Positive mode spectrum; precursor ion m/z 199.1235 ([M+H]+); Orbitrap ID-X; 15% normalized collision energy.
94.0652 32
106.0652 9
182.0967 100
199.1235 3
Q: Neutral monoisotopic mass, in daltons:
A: 198.1157
Q: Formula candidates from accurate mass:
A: C13H14N2 (+2.7 ppm), C10H15FN2O (-3.1 ppm)
Q: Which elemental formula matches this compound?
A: C13H14N2
Q: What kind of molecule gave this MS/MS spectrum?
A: Amines
Q: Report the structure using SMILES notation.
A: NC(Cc1ccccn1)c1ccccc1
Q: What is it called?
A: Lanicemine
